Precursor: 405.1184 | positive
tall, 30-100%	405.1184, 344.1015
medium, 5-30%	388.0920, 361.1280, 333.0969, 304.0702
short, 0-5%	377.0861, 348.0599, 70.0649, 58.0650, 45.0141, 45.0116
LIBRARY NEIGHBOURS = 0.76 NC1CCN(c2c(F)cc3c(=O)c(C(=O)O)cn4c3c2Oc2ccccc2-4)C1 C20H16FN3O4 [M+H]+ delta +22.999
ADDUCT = [M+H]+
CANDIDATE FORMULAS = C13H26ClFN4O3S2 (-1.9 ppm), C19H15F3N4O3 (+3.7 ppm), C15H29ClO6S2 (+4.2 ppm), C15H22Cl2N6O3 (-4.8 ppm), C10H18F6N4O6 (-4.8 ppm); 101 CHNOPSFCl formulas within 5 ppm
FORMULA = C19H15F3N4O3
GROUPS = carboxylic acid; primary amine; benzene ring; pyridine; pyrrolidine; aryl fluoride
SMILES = NC1CCN(c2nc3c(cc2F)c(=O)c(C(=O)O)cn3-c2ccc(F)cc2F)C1
NAME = Tosufloxacin
INSTRUMENT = Orbitrap ID-X
COLLISION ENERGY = NCE 20
